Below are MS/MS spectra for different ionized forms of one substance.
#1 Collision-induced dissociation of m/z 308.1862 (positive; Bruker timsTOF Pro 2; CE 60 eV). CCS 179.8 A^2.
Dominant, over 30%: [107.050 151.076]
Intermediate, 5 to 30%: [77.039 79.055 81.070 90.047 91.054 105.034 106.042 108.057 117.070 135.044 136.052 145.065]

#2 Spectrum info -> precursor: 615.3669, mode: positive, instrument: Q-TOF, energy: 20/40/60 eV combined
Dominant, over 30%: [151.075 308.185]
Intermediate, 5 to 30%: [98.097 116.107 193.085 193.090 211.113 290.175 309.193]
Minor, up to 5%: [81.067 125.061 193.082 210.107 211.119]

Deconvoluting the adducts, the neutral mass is 307.1789 from 308.1862 as [M+H]+; 307.1798 from 615.3669 as [2M+H]+.
1. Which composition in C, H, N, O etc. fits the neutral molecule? C17H25NO4
2. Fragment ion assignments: from the [2M+H]+ precursor, 308.185 C17H26NO4+; 290.175 C17H24NO3+; 151.075 C9H11O2+; 116.107 C6H14NO+; 98.097 C6H12N+
3. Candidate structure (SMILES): COc1ccc(CCC(=O)NC2CCC(O)CC2)cc1OC
